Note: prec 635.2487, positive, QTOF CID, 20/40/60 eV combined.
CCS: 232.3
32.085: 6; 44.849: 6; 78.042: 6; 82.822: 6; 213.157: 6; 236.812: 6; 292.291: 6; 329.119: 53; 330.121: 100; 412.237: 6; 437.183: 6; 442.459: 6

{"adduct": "[2M+Na]+", "formula": "C15H16F2N4O"}
